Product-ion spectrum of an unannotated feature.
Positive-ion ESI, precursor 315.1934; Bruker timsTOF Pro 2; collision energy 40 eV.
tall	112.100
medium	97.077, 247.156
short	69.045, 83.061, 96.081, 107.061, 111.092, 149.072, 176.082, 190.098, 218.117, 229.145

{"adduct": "[M+H]+", "formula": "C16H22N6O", "smiles": "CCN1CCN(C(=O)c2cc(C)nc(C)n2)CC1c1ncc[nH]1"}
